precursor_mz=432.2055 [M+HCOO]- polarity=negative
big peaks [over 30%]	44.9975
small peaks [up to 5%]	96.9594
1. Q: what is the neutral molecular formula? C20H26FN5O2
2. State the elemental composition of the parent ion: C21H27FN5O4-
3. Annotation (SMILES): CCCn1cc(CNC(=O)CN2CCN(Cc3ccc(F)cc3)C2=O)c(C)n1
4. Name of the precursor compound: 2-{3-[(4-FLUOROPHENYL)METHYL]-2-OXOIMIDAZOLIDIN-1-YL}-N-[(3-METHYL-1-PROPYL-1H-PYRAZOL-4-YL)METHYL]ACETAMIDE
5. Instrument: Orbitrap ID-X
6. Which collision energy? NCE 20
